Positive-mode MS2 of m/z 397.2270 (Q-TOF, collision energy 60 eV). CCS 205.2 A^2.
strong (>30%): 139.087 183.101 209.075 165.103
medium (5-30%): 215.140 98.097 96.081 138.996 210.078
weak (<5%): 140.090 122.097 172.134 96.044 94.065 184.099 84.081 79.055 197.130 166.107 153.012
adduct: [M+H]+
formula: C19H32N4O3S
fragments: 209.075 C10H13N2OS+, 165.103 C9H13N2O+, 139.087 C7H11N2O+
groups: alcohol; methoxy; tertiary amine; urea; piperidine; thiazole
smiles: COCC(O)CN1CCC(NC(=O)Nc2nc3c(s2)CCCCCC3)CC1
